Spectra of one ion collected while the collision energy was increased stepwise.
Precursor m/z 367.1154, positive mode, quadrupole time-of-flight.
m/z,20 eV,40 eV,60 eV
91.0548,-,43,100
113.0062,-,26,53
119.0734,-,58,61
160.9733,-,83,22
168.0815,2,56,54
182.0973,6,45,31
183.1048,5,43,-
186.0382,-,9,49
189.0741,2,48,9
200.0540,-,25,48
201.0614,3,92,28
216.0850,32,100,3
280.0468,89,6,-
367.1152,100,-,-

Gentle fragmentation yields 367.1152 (C17H23N2O3S2+) as the main ion, while stronger fragmentation makes 91.0548 (C7H7+) the main ion.
What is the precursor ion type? [M+H]+
Fragment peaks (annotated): 280.0468 C13H14NO2S2+; 160.9733 C5H5O2S2+; 119.0734 C8H9N+; 91.0548 C7H7+
MolecularFormula: C17H22N2O3S2
Output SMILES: Cc1ccc(S(=O)(=O)Nc2cc(CN3CCOCC3)ccc2C)s1
